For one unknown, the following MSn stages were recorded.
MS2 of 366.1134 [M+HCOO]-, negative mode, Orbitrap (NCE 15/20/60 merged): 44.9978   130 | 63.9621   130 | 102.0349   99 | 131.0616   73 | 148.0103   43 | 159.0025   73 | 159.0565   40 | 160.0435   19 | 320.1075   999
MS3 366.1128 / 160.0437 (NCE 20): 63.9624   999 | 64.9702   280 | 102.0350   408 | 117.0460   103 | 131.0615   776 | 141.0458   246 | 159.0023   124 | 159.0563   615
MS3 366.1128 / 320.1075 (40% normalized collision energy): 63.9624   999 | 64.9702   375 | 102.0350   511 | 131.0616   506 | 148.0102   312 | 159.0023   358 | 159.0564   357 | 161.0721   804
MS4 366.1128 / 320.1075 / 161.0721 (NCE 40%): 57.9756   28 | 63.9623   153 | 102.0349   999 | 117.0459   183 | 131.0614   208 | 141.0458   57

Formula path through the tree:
C16H20N3O5S-, minus C10H10N2O3 gives C6H10NO2S-
C16H20N3O5S-, minus CH2O2 gives C15H18N3O3S-, minus C6H9NO2S gives C9H9N2O-
{"formula": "C15H19N3O3S", "smiles": "N#Cc1ccc(S(=O)(=O)N2CCCC3CC32)c(NCCO)c1"}
